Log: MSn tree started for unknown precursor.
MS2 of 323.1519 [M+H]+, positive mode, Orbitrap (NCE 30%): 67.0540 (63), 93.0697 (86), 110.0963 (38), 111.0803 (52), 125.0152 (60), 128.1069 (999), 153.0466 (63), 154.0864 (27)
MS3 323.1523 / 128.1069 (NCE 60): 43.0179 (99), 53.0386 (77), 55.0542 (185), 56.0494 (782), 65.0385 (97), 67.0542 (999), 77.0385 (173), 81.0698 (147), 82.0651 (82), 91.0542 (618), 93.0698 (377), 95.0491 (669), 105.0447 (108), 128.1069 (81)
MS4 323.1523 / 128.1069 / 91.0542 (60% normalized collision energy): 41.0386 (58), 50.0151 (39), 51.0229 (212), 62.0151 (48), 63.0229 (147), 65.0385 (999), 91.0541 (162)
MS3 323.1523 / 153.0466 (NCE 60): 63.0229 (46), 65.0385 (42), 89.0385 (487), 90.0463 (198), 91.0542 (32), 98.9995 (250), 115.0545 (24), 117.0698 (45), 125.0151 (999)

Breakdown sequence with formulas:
C17H24ClN2O2+, minus C10H10ClNO gives C7H14NO+, minus H7NO gives C7H7+
C17H24ClN2O2+, minus C8H14N2O2 gives C9H10Cl+
Formula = C17H23ClN2O2
Smiles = CCC(NC(=O)N1C2CCC1C(CO)C2)c1ccc(Cl)cc1
